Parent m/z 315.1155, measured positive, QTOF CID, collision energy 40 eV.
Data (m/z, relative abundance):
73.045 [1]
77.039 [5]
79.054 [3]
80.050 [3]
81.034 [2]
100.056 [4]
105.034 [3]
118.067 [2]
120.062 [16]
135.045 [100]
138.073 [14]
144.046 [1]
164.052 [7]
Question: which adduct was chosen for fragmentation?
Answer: [M+H]+
Question: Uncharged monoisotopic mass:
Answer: 314.1078
Question: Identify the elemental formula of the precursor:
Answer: C14H17F2N2O4+
Question: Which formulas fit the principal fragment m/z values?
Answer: 164.052 C6H8F2NO2+, 138.073 C5H10F2NO+, 120.062 C5H8F2N+, 100.056 C5H7FN+, 79.054 C6H7+, 77.039 C6H5+
Question: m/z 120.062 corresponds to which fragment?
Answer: C5H8F2N+
Question: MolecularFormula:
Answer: C14H16F2N2O4
Question: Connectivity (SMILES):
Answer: O=C(NCc1ccc2c(c1)OCO2)N1CC(F)(F)CC1CO
